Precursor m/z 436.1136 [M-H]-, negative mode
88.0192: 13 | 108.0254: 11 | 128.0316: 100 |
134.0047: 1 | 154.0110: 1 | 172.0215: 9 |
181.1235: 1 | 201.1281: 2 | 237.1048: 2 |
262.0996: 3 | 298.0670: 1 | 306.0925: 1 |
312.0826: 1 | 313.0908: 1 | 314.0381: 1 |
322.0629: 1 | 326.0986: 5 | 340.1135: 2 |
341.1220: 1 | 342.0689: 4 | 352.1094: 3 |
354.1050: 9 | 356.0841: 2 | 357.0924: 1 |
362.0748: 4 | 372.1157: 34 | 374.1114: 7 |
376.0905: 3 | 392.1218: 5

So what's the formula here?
C22H22ClF2NO4
Can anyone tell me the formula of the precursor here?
C22H21ClF2NO4-
Q: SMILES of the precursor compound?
c1c(NC(=O)c2cc3c(c(Cl)c2O)C(C)(C)CCC3(C)C)cc(F)c(C(=O)O)c1F
Instrument:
Orbitrap ID-X
CE:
NCE 60
